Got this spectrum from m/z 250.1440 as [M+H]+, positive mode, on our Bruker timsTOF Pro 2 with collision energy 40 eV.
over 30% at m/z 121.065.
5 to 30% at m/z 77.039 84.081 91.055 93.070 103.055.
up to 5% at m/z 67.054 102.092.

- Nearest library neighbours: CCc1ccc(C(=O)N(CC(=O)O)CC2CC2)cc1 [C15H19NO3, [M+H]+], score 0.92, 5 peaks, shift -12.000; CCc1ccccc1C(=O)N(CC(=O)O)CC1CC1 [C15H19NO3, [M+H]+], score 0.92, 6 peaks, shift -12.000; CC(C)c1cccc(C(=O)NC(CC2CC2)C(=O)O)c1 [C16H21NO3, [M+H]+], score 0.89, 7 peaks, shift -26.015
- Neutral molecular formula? C14H19NO3
- What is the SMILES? CC(C(=O)NC1CCC(O)C1)c1cccc(O)c1
